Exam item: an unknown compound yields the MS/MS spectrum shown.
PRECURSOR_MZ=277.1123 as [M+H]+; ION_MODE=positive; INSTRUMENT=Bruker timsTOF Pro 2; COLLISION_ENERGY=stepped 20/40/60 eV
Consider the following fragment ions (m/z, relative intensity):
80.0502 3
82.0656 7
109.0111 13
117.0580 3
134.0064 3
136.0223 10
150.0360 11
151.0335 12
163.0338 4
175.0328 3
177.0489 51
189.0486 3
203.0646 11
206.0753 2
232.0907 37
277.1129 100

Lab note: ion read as [M+H]+, so M = 277.1123 - 1.0073 = 276.1050 Da.
We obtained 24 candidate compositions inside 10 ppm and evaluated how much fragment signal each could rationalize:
C13H16N4OS +2.0 ppm, 94%
C12H18ClFN2O2 +3.4 ppm, 77%
C11H18FN2O3P +4.0 ppm, 76%
Alternative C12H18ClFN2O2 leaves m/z 136.0223 unexplained; C13H16N4OS annotates it as C7H6NS+.
On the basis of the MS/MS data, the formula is C13H16N4OS (+2.0 ppm; 8 rings and double bonds).
Main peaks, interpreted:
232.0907 C12H14N3S+, loss of formamide (or NH3 + CO) (CH3NO)
203.0646 C11H11N2S+, loss of C2H6N2O
177.0489 C9H9N2S+, loss of C4H8N2O
175.0328 C9H7N2S+, loss of C4H10N2O
163.0338 C8H7N2S+, loss of C5H10N2O
151.0335 C7H7N2S+, loss of C6H10N2O
136.0223 C7H6NS+, loss of C6H11N3O
82.0656 C5H8N+, loss of C8H9N3OS
80.0502 C5H6N+, loss of C8H11N3OS
Spectrum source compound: NC(=O)CN1CCN(c2nc3ccccc3s2)CC1, C13H16N4OS.
